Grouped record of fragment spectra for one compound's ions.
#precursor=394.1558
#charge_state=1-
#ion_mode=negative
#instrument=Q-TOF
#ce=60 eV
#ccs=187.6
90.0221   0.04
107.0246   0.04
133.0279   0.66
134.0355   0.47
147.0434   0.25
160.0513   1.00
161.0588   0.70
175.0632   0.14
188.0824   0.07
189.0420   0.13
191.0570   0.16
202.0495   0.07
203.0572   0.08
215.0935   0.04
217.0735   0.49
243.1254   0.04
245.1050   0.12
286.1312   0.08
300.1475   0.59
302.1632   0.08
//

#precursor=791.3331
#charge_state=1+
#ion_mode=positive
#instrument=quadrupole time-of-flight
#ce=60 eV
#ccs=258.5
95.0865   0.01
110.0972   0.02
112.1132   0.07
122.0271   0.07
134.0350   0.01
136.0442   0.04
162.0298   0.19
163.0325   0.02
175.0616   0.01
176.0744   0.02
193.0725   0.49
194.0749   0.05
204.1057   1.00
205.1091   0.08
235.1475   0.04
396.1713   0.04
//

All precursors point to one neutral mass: 395.1631 from 394.1558 as [M-H]-, 395.1629 from 791.3331 as [2M+H]+.
Which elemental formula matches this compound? C17H25N5O4S. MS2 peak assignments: from the [M-H]- precursor, 300.1475 C15H18N5O2-, 217.0735 C10H9N4O2-, 191.0570 C8H7N4O2-, 175.0632 C8H7N4O-, 134.0355 C6H4N3O-. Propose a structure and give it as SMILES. c1(C(=O)N(C)C(C)C2CCN(S(=O)(=O)CC)CC2)ccc2[nH]c(=O)[nH]c2n1.
